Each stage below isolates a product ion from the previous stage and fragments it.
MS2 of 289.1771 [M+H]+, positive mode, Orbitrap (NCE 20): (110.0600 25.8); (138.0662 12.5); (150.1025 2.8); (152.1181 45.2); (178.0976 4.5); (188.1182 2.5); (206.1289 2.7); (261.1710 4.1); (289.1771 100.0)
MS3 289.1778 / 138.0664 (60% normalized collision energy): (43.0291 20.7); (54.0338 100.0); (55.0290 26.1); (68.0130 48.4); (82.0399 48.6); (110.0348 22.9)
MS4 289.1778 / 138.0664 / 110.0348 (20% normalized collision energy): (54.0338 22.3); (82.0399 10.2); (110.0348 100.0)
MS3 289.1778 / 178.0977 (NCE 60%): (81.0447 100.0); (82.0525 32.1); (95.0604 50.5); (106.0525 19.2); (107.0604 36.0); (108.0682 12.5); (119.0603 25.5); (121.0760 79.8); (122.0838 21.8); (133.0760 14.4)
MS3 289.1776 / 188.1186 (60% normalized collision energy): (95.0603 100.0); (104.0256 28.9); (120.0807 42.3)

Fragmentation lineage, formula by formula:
C14H21N6O+, minus C8H13N3 gives C6H8N3O+, minus C2H4 gives C4H4N3O+
C14H21N6O+, minus C5H9N3 gives C9H12N3O+
{"formula": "C14H20N6O", "smiles": "C1(c2ncc[nH]2)CCCN(C(=O)Cc2cn(CC)nn2)C1"}
